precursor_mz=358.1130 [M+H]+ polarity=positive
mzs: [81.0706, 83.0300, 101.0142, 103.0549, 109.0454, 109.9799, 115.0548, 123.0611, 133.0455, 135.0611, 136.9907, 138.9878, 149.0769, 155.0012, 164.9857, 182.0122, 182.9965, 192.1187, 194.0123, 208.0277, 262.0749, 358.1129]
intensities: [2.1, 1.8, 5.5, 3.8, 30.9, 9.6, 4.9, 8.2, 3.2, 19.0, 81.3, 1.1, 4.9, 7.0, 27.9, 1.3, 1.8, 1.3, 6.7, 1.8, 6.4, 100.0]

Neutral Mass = 357.1044
Candidate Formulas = C12H16F5N5S (+3.0 ppm), C19H17ClFN3O (+3.7 ppm), C16H21ClFN3OS (-5.8 ppm); 91 CHNOPSFCl formulas within 10 ppm
Formula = C19H17ClFN3O
Diagnostic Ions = 109.0454 = fluorobenzyl
Smiles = N#Cc1cnc(C(=O)N2CCCC(c3ccc(F)cc3)CC2)c(Cl)c1
Instrument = Bruker timsTOF Pro 2
Collision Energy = stepped 20/40/60 eV
